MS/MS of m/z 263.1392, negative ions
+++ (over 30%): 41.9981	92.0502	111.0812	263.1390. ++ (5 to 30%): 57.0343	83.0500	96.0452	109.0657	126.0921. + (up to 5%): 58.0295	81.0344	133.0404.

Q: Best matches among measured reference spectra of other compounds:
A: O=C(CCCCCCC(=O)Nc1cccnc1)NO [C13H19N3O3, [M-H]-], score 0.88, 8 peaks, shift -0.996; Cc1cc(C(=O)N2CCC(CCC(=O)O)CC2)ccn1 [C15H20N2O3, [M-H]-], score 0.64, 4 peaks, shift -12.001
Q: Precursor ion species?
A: [M-H]-
Q: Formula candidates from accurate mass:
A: C9H21ClN6O (-0.2 ppm), C8H21N6O2P (+0.4 ppm), C14H23ClF2 (+3.2 ppm), C14H20N2O3 (-3.5 ppm); 6 CHNOPSFCl formulas within 5 ppm
Q: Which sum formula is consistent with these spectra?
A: C14H20N2O3
Q: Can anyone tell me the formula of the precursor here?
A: C14H19N2O3-
Q: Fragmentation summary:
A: 111.0812 C7H11O-; 92.0502 C6H6N-; 41.9981 CNO-
Q: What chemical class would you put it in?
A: Benzenoids / Benzene and substituted derivatives
Q: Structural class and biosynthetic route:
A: Amino acids and Peptides > Small peptides
Q: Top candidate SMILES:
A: N(O)C(=O)CCCCCCC(=O)Nc1ccccc1
Q: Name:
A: Vorinostat
Q: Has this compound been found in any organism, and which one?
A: Humicola fuscoatra
Q: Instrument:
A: Orbitrap ID-X, MSn scans merged into one pseudo-MS2
Q: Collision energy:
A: NCE 20/30/40/60 merged
